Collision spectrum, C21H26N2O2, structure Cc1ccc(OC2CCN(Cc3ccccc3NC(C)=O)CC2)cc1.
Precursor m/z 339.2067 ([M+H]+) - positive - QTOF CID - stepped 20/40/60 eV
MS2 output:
  Ion m/z Abundance     label
 339.2077        75 C21H27N2O2+
 192.1387        13 C12H18NO+
 148.0760        59  C9H10NO+
 130.0655         8    C9H8N+
 106.0656       100    C7H8N+
  84.0812         7   C5H10N+
  79.0548         3     C6H7+
  77.0390         3     C6H5+
CCS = 187.6
